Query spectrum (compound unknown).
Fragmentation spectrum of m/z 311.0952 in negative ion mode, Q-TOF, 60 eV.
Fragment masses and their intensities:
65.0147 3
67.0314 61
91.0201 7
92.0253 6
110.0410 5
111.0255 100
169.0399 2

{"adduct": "[M-H]-", "formula": "C16H13FN4O2", "smiles": "O=C(NCc1ccnc(Oc2ccc(F)cc2)c1)c1cn[nH]c1"}
